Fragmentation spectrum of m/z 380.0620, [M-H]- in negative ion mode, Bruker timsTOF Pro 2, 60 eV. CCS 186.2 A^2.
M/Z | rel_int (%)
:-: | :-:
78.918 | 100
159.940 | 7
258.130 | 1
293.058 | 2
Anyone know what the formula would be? C16H20BrN3O3
Predicted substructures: amide; pyrimidine; aryl bromide
Can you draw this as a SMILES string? O=C(Cn1cc(Br)c(=O)[nH]c1=O)NC12CC3CC(CC(C3)C1)C2
